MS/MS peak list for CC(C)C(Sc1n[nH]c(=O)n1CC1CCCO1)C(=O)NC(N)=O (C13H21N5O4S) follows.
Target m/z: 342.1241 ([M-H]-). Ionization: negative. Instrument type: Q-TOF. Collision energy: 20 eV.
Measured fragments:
strong (>30%): 299.1186 199.0422
medium (5-30%): 282.0900
weak (<5%): 254.0963
Collision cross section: 184.6
